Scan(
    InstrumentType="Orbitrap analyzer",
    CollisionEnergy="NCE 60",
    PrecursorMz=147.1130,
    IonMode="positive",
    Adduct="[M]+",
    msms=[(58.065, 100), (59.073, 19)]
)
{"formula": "C6H15N2O2+", "fragments": "59.073 C3H9N+; 58.065 C3H8N+", "groups": "carboxylic acid", "smiles": "C[N+](C)(C)NCCC(=O)O", "name": "Mildronate"}
